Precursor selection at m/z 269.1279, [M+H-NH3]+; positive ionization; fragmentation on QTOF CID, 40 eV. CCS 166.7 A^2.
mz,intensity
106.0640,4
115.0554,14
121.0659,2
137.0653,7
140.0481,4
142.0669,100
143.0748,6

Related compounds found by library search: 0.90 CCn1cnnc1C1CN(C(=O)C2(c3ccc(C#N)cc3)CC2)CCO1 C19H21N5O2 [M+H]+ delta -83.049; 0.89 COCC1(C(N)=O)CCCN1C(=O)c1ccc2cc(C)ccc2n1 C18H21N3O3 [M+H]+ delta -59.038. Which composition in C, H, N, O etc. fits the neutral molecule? C16H19N3O2. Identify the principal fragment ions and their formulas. 143.0748 C10H9N+, 142.0669 C10H8N+. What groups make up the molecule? amide, benzene ring, pyridine. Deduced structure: CCCC(NC(=O)c1nccc2c(C)cccc12)C(N)=O.
